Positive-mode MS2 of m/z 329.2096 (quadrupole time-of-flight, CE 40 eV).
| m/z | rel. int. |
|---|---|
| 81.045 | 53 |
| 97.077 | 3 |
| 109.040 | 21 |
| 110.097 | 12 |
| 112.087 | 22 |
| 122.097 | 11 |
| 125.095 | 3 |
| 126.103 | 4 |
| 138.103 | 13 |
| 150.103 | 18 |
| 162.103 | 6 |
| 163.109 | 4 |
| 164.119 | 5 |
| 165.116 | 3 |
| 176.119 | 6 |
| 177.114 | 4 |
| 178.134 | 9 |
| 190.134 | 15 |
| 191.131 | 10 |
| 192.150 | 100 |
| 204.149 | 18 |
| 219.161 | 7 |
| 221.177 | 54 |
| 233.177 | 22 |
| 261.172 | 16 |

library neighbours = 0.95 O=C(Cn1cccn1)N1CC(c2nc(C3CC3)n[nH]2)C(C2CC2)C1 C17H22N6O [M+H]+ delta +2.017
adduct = [M+H]+
formula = C17H24N6O
rdbe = 9
groups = amide, pyrrolidine, pyrazole
smiles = CC(C)c1n[nH]c(C2CN(C(=O)Cn3cccn3)CC2C2CC2)n1
